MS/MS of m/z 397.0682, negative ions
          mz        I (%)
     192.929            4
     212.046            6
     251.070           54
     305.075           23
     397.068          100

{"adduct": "[M-H]-", "candidate_formulas": "C12H20ClFN6O2S2 (-1.7 ppm), C19H13F2N4O2P (+2.7 ppm), C14H15ClN6O6 (+3.3 ppm), C17H19FN2O4S2 (-3.9 ppm); 111 CHNOPSFCl formulas within 5 ppm", "formula": "C17H19FN2O4S2", "precursor_ion": "C17H18FN2O4S2-", "rdbe": "9", "smiles": "S1(=O)(=O)CCCN1c1ccc(C)c(NS(=O)(=O)c2ccc(F)cc2C)c1", "instrument": "Orbitrap ID-X", "collision_energy": "NCE 20%"}
